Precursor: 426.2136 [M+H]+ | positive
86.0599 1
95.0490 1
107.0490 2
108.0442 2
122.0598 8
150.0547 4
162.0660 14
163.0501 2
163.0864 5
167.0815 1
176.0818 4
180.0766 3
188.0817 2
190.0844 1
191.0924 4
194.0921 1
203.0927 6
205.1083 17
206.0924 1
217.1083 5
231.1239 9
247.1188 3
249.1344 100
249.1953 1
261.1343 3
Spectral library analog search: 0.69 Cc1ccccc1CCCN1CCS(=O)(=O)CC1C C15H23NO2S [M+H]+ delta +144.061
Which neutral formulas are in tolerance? C22H27N5O4 (0.0 ppm), C17H28ClN9O2 (+2.1 ppm), C16H33Cl2N7O2 (-2.2 ppm); 47 CHNOPSFCl formulas within 5 ppm
Formula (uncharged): C22H27N5O4
Fragment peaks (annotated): 249.1344 C12H17N4O2+; 205.1083 C10H13N4O+; 162.0660 C8H8N3O+
What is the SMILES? CCOc1ccc(NC(=O)Cn2c(N3CCOCC3)nc3cc(C)n(C)c3c2=O)cc1
Library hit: 2-[5,6-DIMETHYL-2-(MORPHOLIN-4-YL)-4-OXO-3H,4H,5H-PYRROLO[3,2-D]PYRIMIDIN-3-YL]-N-(4-ETHOXYPHENYL)ACETAMIDE
Which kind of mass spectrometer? Orbitrap ID-X
CE: NCE 60%
